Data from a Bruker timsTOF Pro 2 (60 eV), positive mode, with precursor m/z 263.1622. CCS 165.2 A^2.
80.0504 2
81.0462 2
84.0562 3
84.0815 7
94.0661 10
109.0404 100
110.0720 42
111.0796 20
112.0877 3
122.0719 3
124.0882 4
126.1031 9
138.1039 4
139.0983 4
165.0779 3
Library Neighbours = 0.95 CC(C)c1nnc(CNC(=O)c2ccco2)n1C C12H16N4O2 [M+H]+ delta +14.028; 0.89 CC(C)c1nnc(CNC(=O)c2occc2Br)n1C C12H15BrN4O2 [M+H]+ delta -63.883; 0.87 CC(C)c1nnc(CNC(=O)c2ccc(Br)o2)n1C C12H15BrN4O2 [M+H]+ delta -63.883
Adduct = [M+H]+
Candidate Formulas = C12H18N6O (+2.7 ppm), C10H23N4O2P (-3.6 ppm), C12H26N2S2 (+4.5 ppm), C11H22N2O5 (+7.8 ppm); 11 CHNOPSFCl formulas within 10 ppm
Formula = C12H18N6O
Groups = amide; pyrazole
Name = 1-methyl-N-{[4-methyl-5-(propan-2-yl)-4H-1,2,4-triazol-3-yl]methyl}-1H-pyrazole-5-carboxamide
Smiles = C(C)(C)c1nnc(CNC(=O)c2ccnn2C)n1C
